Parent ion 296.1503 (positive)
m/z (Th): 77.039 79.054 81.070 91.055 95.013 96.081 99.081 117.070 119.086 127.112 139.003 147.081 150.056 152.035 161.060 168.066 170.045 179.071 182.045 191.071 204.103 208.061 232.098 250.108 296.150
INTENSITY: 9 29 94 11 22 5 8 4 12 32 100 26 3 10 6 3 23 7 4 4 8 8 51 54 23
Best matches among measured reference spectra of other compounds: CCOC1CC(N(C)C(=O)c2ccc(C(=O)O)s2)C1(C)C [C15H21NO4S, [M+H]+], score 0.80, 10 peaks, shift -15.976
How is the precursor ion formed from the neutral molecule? [M+H]+
Mass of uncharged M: 295.1420
Formula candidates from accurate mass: C16H17N5O (-1.0 ppm), C8H19ClFN9 (-1.9 ppm), C15H21NO5 (+3.6 ppm), C13H18FN5O2 (-4.8 ppm), C15H22ClN3O (-7.2 ppm); 19 CHNOPSFCl formulas within 10 ppm
Neutral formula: C15H21NO5
What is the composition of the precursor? C15H22NO5+
What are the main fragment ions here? 250.108 C13H16NO4+, 232.098 C13H14NO3+, 170.045 C7H8NO4+, 139.003 C6H3O4+, 127.112 C8H15O+, 95.013 C5H3O2+, 81.070 C6H9+, 79.054 C6H7+
rdbe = 6
What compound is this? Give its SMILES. c1cc(C(=O)N(C)C2CC(OCC)C2(C)C)oc1C(=O)O
Proposed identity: 5-[(3-ethoxy-2,2-dimethylcyclobutyl)(methyl)carbamoyl]furan-2-carboxylic acid
Which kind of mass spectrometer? Bruker timsTOF Pro 2
Collision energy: 20/40/60 eV combined
